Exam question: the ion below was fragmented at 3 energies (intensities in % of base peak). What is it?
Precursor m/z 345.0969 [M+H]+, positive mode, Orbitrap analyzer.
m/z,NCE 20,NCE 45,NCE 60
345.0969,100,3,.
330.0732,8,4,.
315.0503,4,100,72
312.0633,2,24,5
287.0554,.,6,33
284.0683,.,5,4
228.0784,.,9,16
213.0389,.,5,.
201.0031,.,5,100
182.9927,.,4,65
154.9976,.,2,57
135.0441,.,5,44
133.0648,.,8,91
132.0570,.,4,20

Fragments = 315.0503 C16H11O7+, 312.0633 C17H12O6+, 287.0554 C15H11O6+
Formula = C18H16O7
Class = O-methylated flavonoids
Smiles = COc1ccc(-c2cc(=O)c3c(O)c(OC)c(O)c(OC)c3o2)cc1
Name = Nevadensin
Reported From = Mentha x piperita, Limnophila geoffrayi and others
